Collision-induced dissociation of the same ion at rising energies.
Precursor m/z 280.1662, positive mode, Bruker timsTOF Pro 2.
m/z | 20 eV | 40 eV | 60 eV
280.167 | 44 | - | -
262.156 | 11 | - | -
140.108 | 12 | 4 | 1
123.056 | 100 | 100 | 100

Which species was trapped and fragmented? [M+H]+. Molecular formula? C14H21N3O3. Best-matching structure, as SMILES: Cc1cc(C(=O)N2CCCCC2CCC(=O)O)nn1C.
